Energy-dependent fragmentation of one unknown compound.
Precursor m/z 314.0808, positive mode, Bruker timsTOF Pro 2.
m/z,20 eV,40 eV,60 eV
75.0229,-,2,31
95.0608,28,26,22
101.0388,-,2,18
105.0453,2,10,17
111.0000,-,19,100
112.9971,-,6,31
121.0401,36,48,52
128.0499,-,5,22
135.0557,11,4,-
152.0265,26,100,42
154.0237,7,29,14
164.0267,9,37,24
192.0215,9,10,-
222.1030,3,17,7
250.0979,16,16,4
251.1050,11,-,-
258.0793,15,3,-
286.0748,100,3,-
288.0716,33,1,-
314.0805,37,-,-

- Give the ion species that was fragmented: [M+H]+
- Interpreted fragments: 121.0401 C6H5N2O+, 111.0000 C6H4Cl+, 105.0453 C6H5N2+, 95.0608 C5H7N2+, 75.0229 C6H3+
- Elemental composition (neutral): C15H12ClN5O
- Which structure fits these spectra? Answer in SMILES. Cc1c(C(=O)Nc2ccncc2)nnn1-c1ccccc1Cl
